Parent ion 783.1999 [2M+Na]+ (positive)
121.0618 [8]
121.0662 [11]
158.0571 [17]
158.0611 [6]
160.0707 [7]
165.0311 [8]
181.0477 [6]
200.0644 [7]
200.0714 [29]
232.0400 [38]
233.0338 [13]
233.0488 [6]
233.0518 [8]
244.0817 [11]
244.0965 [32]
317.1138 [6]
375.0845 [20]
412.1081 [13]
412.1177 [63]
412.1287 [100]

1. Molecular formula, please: C18H16N6O2S
2. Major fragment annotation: 158.0571 C8H9NNaO+, 121.0662 C8H9O+
3. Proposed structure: COc1ccccc1CNC(=O)CSc1nc2ccccc2c2nnnn12
4. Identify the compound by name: N-[(2-methoxyphenyl)methyl]-2-{[1,2,3,4]tetrazolo[1,5-c]quinazolin-5-ylsulfanyl}acetamide
5. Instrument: Bruker timsTOF Pro 2
6. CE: 60 eV
7. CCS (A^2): 261.5
